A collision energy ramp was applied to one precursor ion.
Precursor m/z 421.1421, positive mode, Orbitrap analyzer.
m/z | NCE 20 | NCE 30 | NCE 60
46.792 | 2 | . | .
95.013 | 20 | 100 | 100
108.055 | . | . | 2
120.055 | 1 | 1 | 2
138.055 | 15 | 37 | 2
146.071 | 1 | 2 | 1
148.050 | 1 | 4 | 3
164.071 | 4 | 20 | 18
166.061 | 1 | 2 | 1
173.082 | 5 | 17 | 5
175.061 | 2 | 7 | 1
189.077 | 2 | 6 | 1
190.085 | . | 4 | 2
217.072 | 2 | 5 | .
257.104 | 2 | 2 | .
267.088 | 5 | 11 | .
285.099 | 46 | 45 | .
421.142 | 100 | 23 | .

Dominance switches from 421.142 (C21H18FN6O3+) to 95.013 (C5H3O2+) across the collision energy range.
1. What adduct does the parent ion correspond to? [M+H]+
2. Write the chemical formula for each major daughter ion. 173.082 C9H9N4+, 164.071 C9H10NO2+, 138.055 C7H8NO2+, 95.013 C5H3O2+
3. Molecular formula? C21H17FN6O3
4. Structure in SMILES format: O=C(c1ccco1)N1CCN(c2ncncc2-c2nc(-c3ccccc3F)no2)CC1
